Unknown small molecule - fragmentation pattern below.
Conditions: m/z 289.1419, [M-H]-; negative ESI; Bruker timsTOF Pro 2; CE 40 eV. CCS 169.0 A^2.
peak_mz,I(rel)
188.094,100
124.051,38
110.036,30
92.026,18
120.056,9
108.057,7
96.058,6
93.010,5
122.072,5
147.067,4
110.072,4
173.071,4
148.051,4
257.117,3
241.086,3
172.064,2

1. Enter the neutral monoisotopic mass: 290.1491
2. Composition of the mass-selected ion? C13H17N6O2-
3. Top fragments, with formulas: 124.051 C5H6N3O-, 122.072 C6H8N3-, 120.056 C6H6N3-, 110.036 C4H4N3O-, 108.057 C5H6N3-, 96.058 C4H6N3-, 93.010 C4HN2O-, 92.026 C4H2N3-
4. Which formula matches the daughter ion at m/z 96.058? C4H6N3-
5. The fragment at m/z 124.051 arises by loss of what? C8H11N3O
6. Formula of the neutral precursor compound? C13H18N6O2
7. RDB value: 8
8. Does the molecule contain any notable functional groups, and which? methoxy; aniline nitrogen; pyrrolidine; pyrimidine
9. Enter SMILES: COc1ccnc(N2CC(OC)CC2c2nc(C)n[nH]2)n1
